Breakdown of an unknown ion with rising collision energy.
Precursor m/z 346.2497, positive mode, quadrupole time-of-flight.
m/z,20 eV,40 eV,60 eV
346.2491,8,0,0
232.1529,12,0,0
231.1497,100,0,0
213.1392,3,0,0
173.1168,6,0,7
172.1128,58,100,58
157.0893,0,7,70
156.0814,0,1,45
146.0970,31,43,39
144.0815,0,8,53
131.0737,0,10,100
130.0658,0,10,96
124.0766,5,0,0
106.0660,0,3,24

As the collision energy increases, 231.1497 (C14H19N2O+) gives way to 131.0737 (C9H9N+) as the dominant ion.
1. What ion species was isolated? [M+H]+
2. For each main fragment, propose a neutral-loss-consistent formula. 231.1497 C14H19N2O+, 172.1128 C12H14N+, 157.0893 C11H11N+, 156.0814 C11H10N+, 146.0970 C10H12N+, 144.0815 C10H10N+, 131.0737 C9H9N+, 130.0658 C9H8N+
3. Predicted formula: C20H31N3O2
4. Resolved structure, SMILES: c1(CN2CC(C)OC(C)C2)ccccc1NC1CCN(C(C)=O)CC1
